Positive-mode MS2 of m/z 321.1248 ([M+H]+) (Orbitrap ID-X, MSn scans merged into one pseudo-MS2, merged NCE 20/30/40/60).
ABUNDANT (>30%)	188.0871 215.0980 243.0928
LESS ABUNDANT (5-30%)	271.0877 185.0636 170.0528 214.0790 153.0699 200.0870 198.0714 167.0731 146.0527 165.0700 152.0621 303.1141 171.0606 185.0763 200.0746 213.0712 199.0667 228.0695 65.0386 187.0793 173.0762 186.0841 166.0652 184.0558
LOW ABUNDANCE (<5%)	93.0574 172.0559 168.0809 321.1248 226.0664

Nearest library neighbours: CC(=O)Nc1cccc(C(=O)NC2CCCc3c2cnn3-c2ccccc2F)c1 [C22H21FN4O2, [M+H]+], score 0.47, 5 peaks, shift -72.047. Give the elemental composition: C16H17FN2O4. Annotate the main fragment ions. 303.1141 C16H16FN2O3+; 271.0877 C15H12FN2O2+; 243.0928 C14H12FN2O+; 228.0695 C13H9FN2O+; 215.0980 C13H12FN2+; 200.0746 C12H9FN2+; 199.0667 C12H8FN2+; 146.0527 C10H7F+. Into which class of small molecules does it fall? Benzene and substituted derivatives / Halobenzenes. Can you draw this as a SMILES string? COC(=O)C1C(c2cccc(F)c2)c2c([nH][nH]c2=O)CC1(C)O.
